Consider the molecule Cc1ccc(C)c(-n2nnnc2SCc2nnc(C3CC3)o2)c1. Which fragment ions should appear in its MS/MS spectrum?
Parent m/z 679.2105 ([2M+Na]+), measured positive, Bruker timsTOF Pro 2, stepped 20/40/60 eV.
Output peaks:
strong (>30%): 351.0999 [C15H16N6NaOS+]
medium (5-30%): 167.0588 178.0176 199.0304 323.0937
